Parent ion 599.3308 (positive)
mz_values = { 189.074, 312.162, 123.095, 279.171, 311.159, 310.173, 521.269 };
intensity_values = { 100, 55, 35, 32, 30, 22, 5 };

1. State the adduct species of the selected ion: [2M+Na]+
2. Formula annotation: C14H20N6O
3. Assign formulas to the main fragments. 311.159 C14H20N6NaO+; 189.074 C7H10N4NaO+
4. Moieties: amide; pyrazole
5. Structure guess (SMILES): Cc1c(C(C)NC(=O)c2cnc(N(C)C)cn2)cnn1C
6. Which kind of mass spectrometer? Bruker timsTOF Pro 2
7. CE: 60 eV
8. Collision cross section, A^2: 243.1
